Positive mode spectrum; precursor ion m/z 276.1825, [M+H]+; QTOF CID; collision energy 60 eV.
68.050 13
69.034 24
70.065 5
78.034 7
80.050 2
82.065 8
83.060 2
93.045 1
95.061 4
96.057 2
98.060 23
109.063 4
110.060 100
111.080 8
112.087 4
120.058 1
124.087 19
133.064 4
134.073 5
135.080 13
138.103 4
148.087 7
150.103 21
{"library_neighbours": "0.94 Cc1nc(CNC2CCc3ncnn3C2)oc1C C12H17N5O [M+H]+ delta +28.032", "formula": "C14H21N5O", "smiles": "CCc1nc2n(n1)CC(NCc1nc(C)c(C)o1)CC2"}
